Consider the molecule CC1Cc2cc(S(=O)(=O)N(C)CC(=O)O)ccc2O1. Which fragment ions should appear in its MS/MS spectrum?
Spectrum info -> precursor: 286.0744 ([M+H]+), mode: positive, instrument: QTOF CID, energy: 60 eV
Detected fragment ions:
77.0385 100 <C6H5+>
79.0540 62 <C6H7+>
91.0557 6 <C7H7+>
103.0541 25 <C8H7+>
104.0627 3 <C8H8+>
105.0336 5 <C7H5O+>
106.0760 6 <C8H10+>
109.0291 4
115.0548 5 <C9H7+>
115.0569 6
131.0525 6
133.0653 6 <C9H9O+>
150.0680 4
Ion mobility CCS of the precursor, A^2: 160.1
